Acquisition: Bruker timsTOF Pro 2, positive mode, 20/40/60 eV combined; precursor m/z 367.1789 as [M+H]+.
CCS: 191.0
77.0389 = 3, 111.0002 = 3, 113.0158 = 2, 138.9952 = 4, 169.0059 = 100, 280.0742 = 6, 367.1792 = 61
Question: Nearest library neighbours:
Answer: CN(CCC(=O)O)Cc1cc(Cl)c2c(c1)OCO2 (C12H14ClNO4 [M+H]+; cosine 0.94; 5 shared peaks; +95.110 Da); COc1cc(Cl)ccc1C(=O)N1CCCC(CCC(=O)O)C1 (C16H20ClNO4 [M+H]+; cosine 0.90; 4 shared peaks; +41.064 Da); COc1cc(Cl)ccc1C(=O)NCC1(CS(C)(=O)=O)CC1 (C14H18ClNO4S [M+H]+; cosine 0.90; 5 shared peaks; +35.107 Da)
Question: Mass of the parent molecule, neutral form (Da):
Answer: 366.1710
Question: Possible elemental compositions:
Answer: C19H27ClN2O3 (+1.6 ppm), C17H26N4O3S (-2.6 ppm), C12H24ClFN8O2 (+5.9 ppm), C19H30Cl2F2 (+6.4 ppm), C22H23FN2O2 (-7.5 ppm); 65 CHNOPSFCl formulas within 10 ppm
Question: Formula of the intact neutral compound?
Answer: C19H27ClN2O3
Question: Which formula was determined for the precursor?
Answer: C19H28ClN2O3+
Question: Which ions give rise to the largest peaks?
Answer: 280.0742 C14H15ClNO3+, 169.0059 C8H6ClO2+, 138.9952 C7H4ClO+, 111.0002 C6H4Cl+, 77.0389 C6H5+
Question: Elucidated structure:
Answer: C(C)(NC(=O)C1CCN(Cc2cc(Cl)c3c(c2)OCO3)CC1)C(C)C
